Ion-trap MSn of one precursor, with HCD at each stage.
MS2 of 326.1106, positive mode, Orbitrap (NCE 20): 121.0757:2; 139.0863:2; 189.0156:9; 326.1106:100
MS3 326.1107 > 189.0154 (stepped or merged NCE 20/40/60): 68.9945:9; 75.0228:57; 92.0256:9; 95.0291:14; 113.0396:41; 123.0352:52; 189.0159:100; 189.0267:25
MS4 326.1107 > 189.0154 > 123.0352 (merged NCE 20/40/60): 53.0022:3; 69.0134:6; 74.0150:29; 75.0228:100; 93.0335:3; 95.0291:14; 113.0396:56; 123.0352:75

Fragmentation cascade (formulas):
C15H15F3N3O2+ -(C7H11N3)-> C8H4F3O2+
Adduct	[M+H]+
Formula	C15H14F3N3O2
Name	1-({1-[3-(trifluoromethoxy)benzoyl]azetidin-3-yl}methyl)-1H-imidazole
Smiles	O=C(c1cccc(OC(F)(F)F)c1)N1CC(Cn2ccnc2)C1
